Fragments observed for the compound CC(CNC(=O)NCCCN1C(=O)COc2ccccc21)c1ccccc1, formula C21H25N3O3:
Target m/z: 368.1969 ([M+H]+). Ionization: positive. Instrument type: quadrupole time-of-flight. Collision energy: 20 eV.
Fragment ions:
91.0544 64 C7H7+
119.0861 226 C9H11+
136.1126 593 C9H14N+
190.0868 803 C11H12NO2+
205.0977 54 C11H13N2O2+
207.1135 999 C11H15N2O2+
233.0925 583 C12H13N2O3+
368.1970 142 C21H26N3O3+
